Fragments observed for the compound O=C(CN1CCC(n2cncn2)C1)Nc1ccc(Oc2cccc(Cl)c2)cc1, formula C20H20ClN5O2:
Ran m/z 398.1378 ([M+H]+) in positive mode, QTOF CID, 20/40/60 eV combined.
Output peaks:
strong (over 30%):
82.0657 [C5H8N+], 151.0982 [C7H11N4+], 398.1384 [C20H21ClN5O2+]
medium (5 to 30%):
272.0841, 329.1058 [C18H18ClN2O2+]
weak (up to 5%):
80.0503 [C5H6N+], 130.0656, 133.0532, 232.0528 [C13H11ClNO+]
CCS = 207.5
